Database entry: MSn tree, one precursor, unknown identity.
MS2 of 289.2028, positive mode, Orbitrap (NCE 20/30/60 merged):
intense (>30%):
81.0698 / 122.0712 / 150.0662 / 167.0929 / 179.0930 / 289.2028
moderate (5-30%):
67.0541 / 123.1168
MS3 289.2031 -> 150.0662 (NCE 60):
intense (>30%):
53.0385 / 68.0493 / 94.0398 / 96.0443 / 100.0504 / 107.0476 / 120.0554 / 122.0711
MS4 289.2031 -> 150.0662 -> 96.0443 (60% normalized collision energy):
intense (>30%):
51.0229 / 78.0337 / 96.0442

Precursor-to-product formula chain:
C16H25N4O+ -(C9H17N)-> C7H8N3O+ -(C2H2N2)-> C5H6NO+
Adduct: [M+H]+
Formula: C16H24N4O
Smiles: O=C(NC1CC1C1CCCCC1)C1CCCn2ncnc21
